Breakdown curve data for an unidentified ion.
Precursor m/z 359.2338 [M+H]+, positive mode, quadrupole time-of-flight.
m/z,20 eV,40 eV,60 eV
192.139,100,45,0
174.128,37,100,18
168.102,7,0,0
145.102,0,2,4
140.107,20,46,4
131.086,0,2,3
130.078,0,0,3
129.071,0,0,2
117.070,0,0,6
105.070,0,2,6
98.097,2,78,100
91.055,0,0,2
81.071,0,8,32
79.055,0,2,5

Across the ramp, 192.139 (C12H18NO+) is the base peak at the low end and 98.097 (C6H12N+) at the high end.
Q: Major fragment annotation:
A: 192.139 C12H18NO+, 174.128 C12H16N+, 140.107 C8H14NO+, 98.097 C6H12N+, 81.071 C6H9+
Q: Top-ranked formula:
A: C21H30N2O3
Q: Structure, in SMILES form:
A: C1CC(c2ccccc2CO)CCN1C(=O)C(NC(C)=O)C1CCCC1
